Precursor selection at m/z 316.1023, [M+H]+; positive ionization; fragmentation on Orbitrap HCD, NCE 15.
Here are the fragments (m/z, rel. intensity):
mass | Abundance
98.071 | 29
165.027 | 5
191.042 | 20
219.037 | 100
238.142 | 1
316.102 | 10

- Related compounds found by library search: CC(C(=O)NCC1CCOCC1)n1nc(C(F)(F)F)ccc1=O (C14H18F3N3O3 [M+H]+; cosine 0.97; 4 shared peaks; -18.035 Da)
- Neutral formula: C12H12F3N5O2
- What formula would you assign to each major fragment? 219.037 C8H6F3N2O2+, 191.042 C7H6F3N2O+, 165.027 C5H4F3N2O+, 98.071 C4H8N3+
- Substructure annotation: amide, pyrazole, trifluoromethyl
- What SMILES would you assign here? C(C)(C(=O)Nc1cnn(C)c1)n1nc(C(F)(F)F)ccc1=O
